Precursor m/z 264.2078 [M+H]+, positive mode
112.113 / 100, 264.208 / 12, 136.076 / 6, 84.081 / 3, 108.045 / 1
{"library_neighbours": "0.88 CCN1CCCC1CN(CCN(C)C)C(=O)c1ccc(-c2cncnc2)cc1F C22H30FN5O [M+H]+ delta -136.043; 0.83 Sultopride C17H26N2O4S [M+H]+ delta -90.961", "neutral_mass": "263.1998", "candidate_formulas": "C15H25N3O (+2.9 ppm), C13H30NO2P (-3.4 ppm), C12H29N3OS (-9.9 ppm); 6 CHNOPSFCl formulas within 10 ppm", "formula": "C15H25N3O", "fragments": "136.076 C8H10NO+, 112.113 C7H14N+", "diagnostic_ions": "84.081 = tetrahydropyridinium (piperidine type)", "smiles": "CCOc1ncccc1CNC1CCCN(CC)C1", "name": "N-[(2-ethoxypyridin-3-yl)methyl]-1-ethylpiperidin-3-amine", "instrument": "Bruker timsTOF Pro 2", "collision_energy": "20 eV", "ccs": "162.5"}
